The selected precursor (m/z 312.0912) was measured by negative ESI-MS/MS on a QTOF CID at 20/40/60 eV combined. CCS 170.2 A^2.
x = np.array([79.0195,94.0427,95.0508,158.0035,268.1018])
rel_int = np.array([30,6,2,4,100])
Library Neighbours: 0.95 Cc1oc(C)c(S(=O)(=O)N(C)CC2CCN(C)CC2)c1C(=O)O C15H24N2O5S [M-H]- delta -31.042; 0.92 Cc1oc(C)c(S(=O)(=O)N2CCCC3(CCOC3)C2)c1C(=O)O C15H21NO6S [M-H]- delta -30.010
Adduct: [M-H]-
Neutral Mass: 313.0984
Candidate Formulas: C14H19NO5S (+0.3 ppm), C11H17F2NO7 (+3.7 ppm), C15H20FNOS2 (+4.6 ppm), C12H22ClFNO3P (-8.0 ppm); 46 CHNOPSFCl formulas within 10 ppm
Formula: C14H19NO5S
Precursor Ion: C14H18NO5S-
Fragments: 268.1018 C13H18NO3S-; 158.0035 C6H6O3S-; 94.0427 C6H6O-; 79.0195 C5H3O-
Smiles: Cc1oc(C)c(S(=O)(=O)N2CC3CCCC3C2)c1C(=O)O
Name: 2,5-dimethyl-4-{octahydrocyclopenta[c]pyrrole-2-sulfonyl}furan-3-carboxylic acid
